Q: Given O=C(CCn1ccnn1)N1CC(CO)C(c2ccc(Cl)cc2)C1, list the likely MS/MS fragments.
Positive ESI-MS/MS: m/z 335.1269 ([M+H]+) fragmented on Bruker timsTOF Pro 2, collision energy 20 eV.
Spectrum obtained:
m/z 125.0151=6, 151.0314=6, 165.0470=6, 177.0465=11, 266.0948=100, 307.1216=16, 335.1279=13.
CCS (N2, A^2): 183.2
